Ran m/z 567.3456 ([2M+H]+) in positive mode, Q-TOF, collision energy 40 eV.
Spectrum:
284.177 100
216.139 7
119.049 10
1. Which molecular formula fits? C17H21N3O
2. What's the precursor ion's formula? C34H43N6O2+
3. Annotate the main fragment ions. 284.177 C17H22N3O+; 216.139 C14H18NO+; 119.049 C8H7O+
4. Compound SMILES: CC(C)C1CCN1C(=O)c1cccc(Cn2ccnc2)c1
